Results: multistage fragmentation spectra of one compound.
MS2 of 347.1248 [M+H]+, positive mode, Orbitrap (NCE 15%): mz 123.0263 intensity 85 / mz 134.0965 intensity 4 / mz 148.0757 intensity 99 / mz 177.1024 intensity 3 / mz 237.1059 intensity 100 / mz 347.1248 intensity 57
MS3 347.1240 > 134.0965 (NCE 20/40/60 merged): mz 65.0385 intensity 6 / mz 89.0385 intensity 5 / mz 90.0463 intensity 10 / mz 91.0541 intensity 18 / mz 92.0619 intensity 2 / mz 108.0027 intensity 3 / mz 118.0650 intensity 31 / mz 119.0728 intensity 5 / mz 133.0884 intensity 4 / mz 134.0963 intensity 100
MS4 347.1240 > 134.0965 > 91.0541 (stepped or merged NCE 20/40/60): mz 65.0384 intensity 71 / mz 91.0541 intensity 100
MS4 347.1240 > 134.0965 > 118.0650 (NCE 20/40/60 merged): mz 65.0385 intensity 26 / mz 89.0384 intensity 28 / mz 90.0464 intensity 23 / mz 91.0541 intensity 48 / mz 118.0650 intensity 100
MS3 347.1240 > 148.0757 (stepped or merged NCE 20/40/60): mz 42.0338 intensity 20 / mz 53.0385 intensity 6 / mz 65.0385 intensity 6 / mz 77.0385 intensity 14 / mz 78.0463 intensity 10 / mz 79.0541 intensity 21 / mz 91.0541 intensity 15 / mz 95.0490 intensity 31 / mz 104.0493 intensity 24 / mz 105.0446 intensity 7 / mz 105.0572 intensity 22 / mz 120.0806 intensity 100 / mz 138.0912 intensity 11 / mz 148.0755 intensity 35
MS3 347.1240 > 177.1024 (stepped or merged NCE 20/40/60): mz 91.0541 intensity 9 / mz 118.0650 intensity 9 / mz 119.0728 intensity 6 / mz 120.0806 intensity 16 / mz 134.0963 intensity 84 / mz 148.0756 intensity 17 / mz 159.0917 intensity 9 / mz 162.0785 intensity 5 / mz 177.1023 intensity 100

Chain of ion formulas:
C18H23N2OS2+ -(C9H11NOS2)-> C9H12N+ -(C2H5N)-> C7H7+
C18H23N2OS2+ -(C9H11NOS2)-> C9H12N+ -(CH4)-> C8H8N+
C18H23N2OS2+ -(C9H13NS2)-> C9H10NO+
C18H23N2OS2+ -(C8H10S2)-> C10H13N2O+
{"formula": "C18H22N2OS2", "smiles": "CN(C)c1cccc(C(=O)N2CCSC(c3cccs3)CC2)c1"}
